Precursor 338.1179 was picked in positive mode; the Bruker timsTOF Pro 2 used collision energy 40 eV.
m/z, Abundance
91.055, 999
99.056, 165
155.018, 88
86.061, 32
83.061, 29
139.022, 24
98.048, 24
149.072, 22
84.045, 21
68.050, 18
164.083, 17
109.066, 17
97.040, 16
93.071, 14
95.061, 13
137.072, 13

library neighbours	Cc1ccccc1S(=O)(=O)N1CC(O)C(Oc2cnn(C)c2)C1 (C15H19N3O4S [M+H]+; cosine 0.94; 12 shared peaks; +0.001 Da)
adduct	[M+H]+
neutral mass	337.1096
candidate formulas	C15H19N3O4S (+3.0 ppm), C13H21FNO6P (+4.7 ppm), C12H23N3O4S2 (-7.0 ppm); 69 CHNOPSFCl formulas within 10 ppm
formula	C15H19N3O4S
fragments	155.018 C7H7O2S+; 99.056 C4H7N2O+; 91.055 C7H7+; 86.061 C4H8NO+
rdbe	8
groups	alcohol; sulfonamide; benzene ring; pyrrolidine; pyrazole
smiles	Cc1cccc(S(=O)(=O)N2CC(O)C(Oc3cnn(C)c3)C2)c1
